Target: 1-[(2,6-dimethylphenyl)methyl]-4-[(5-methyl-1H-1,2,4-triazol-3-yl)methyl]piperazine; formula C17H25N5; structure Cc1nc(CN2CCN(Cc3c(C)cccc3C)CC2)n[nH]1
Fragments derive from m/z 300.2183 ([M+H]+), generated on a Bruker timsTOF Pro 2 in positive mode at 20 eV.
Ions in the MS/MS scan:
84.068=7 <C4H8N2+>
119.086=74 <C9H11+>
180.125=55 <C8H14N5+>
182.141=6 <C8H16N5+>
300.218=100 <C17H26N5+>
Collision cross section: 178.5
